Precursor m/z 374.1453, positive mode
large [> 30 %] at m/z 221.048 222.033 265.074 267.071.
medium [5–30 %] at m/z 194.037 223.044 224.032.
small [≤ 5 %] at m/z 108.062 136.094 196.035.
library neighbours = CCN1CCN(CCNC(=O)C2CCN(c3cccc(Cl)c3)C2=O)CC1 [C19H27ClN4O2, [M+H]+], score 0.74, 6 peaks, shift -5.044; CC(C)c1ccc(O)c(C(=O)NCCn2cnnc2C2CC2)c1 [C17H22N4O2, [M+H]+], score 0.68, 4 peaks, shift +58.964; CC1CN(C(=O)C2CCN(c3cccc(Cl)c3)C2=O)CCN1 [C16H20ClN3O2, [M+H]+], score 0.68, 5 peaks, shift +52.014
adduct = [M+H]+
candidate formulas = C14H23ClF3N3O3 (+0.1 ppm), C10H22ClF2N9S (+1.3 ppm), C17H22ClF2N3O2 (+3.1 ppm), C15H21ClF5N3 (+9.7 ppm); 86 CHNOPSFCl formulas within 10 ppm
formula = C17H22ClF2N3O2
fragments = 265.074 C13H14ClN2O2+, 222.033 C11H9ClNO2+, 194.037 C10H9ClNO+, 136.094 C6H12F2N+
smiles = CCN(CCNC(=O)c1cc(N2CCCC2=O)ccc1Cl)CC(F)F
instrument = Bruker timsTOF Pro 2
collision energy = 40 eV
ccs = 185.9
